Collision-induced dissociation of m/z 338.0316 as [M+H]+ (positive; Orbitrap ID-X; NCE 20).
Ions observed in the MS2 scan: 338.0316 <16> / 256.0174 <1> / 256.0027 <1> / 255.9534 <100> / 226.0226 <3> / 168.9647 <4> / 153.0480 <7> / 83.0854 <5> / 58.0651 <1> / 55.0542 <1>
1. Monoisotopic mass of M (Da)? 337.0248
2. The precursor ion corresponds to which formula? C14H17BrN3S+
3. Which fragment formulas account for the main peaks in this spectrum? 255.9534 C8H7BrN3S+; 153.0480 C7H9N2S+; 83.0854 C6H11+
4. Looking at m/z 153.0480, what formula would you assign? C7H9N2S+
5. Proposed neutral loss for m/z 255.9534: C6H10
6. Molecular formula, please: C14H16BrN3S
7. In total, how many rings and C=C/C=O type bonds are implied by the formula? 8
8. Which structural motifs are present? benzene ring; aryl bromide
9. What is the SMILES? S=c1[nH]nc(-c2ccccc2Br)n1C1CCCCC1
10. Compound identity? 5-(2-bromophenyl)-4-cyclohexyl-4H-1,2,4-triazole-3-thiol
